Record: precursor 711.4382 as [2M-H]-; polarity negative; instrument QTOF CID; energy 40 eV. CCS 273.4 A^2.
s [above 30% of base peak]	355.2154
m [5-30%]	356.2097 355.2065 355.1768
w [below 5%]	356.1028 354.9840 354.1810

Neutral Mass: 356.2212
Formula: C20H28N4O2
